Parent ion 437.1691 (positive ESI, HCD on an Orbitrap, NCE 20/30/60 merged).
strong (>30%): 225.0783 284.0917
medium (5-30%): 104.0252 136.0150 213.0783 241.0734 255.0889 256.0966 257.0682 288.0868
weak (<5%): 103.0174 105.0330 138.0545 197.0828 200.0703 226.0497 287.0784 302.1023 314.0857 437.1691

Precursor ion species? [M+H]+. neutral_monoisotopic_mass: 436.1634. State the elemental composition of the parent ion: C24H25N2O6+. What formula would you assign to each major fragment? 284.0917 C16H14NO4+, 256.0966 C15H14NO3+, 255.0889 C15H13NO3+, 241.0734 C14H11NO3+, 225.0783 C14H11NO2+, 213.0783 C13H11NO2+, 104.0252 C7H4O+. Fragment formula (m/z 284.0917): C16H14NO4+. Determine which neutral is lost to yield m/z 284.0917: C8H11NO2. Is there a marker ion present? 105.0330 = benzoyl. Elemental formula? C24H24N2O6. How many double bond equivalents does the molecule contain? 14. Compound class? Benzenoids / Benzene and substituted derivatives. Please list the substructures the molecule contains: amide; methoxy; benzene ring. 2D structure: COc1ccc(OC)c(NC(=O)c2ccc(C(=O)Nc3cc(OC)ccc3OC)cc2)c1.
